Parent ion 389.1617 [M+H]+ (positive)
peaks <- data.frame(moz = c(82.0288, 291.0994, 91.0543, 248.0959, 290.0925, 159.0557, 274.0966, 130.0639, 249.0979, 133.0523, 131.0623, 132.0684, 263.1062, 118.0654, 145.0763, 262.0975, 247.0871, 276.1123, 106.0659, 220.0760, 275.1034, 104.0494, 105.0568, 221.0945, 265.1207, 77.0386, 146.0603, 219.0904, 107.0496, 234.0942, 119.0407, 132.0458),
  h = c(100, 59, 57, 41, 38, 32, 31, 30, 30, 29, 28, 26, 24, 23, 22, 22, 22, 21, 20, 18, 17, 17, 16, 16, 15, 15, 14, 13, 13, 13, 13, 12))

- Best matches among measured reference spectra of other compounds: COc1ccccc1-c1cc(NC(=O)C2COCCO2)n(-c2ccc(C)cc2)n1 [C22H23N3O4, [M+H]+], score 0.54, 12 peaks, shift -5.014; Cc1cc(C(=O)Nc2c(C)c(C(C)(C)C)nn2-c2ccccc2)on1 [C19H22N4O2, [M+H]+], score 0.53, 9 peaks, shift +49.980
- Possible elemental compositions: C22H20N4O3 (+2.3 ppm), C22H20F4N2 (-4.7 ppm), C19H24N4O3S (-6.4 ppm), C12H24N10OS2 (-8.2 ppm); 115 CHNOPSFCl formulas within 10 ppm
- What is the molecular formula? C22H20N4O3
- Deduce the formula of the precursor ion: C22H21N4O3+
- Structurally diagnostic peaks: 77.0386 = phenyl
- What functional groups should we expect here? amide; methoxy; benzene ring; pyrazole
- Any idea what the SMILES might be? O(C)c1ccccc1-c1cc(NC(=O)c2cc(C)no2)n(-c2ccc(C)cc2)n1
- Instrument: Bruker timsTOF Pro 2
- CE: 60 eV
- Collision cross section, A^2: 198.2
